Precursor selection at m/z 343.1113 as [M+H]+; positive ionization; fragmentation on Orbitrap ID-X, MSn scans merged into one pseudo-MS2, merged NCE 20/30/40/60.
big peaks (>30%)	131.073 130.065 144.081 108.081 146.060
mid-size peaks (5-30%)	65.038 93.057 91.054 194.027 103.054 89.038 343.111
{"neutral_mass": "342.1038", "formula": "C18H18N2O3S", "groups": "amide; sulfone; benzene ring; indole", "smiles": "Cc1ccc(NC(=O)CS(=O)(=O)c2cn(C)c3ccccc23)cc1"}
